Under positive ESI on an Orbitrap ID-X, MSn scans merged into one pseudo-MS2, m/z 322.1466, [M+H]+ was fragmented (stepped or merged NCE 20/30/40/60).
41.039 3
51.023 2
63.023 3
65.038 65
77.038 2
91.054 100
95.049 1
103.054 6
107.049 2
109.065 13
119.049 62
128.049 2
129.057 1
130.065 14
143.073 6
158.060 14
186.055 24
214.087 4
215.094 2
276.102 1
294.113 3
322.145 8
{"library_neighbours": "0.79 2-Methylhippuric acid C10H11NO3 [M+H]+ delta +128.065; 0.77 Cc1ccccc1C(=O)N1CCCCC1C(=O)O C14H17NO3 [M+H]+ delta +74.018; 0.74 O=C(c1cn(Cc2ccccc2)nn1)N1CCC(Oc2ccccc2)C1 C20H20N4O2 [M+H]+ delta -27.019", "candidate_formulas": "C11H24N5O2PS (+1.5 ppm), C17H23NO3S (-1.7 ppm), C12H23F4NO2S (+2.4 ppm), C15H17F2N5O (-2.5 ppm); 16 CHNOPSFCl formulas within 5 ppm", "formula": "C17H23NO3S", "fragments": "158.060 C10H8NO+, 143.073 C10H9N+, 130.065 C9H8N+, 119.049 C8H7O+, 103.054 C8H7+, 91.054 C7H7+", "smiles": "Cc1ccccc1C(=O)N1CC(S(=O)(=O)C2CCCCC2)C1"}
